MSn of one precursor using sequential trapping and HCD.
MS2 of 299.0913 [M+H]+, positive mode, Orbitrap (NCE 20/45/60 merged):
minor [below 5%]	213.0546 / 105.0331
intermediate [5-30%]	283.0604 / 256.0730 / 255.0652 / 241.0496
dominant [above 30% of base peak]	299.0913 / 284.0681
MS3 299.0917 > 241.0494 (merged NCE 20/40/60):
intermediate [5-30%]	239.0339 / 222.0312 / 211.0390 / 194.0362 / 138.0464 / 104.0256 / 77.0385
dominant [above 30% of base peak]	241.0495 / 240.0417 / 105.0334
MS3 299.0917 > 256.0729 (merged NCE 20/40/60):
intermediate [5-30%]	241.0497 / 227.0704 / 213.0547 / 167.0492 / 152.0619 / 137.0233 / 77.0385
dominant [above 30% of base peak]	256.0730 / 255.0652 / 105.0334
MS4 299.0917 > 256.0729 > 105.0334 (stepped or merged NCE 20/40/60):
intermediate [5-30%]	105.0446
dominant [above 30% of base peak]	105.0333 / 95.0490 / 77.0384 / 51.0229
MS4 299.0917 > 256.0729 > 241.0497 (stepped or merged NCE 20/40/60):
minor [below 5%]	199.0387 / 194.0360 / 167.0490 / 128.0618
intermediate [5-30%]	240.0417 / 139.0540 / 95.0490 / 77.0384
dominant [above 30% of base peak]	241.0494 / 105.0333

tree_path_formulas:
C17H15O5+ -(C3H6O)-> C14H9O4+
C17H15O5+ -(C2H3O)-> C15H12O4+ -(CH3)-> C14H9O4+
- What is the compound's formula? C17H14O5
- Structure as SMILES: COc1cc(O)c2c(=O)c(OC)c(-c3ccccc3)oc2c1
- Record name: 5-Hydroxy-3,7-dimethoxyflavone
- What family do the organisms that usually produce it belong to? Zingiberaceae
